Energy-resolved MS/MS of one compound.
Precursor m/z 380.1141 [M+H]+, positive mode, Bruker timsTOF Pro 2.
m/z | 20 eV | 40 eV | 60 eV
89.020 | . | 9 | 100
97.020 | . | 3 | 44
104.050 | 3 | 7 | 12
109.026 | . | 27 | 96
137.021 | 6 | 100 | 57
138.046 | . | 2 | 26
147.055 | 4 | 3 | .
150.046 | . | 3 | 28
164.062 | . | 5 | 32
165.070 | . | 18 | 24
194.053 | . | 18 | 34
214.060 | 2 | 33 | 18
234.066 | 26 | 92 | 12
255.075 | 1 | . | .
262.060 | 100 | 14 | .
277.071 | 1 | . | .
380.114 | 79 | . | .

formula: C17H13F4N5O
smiles: Fc1cnc(N2CCC(c3nc(-c4ccccc4)no3)(C(F)(F)F)C2)cn1
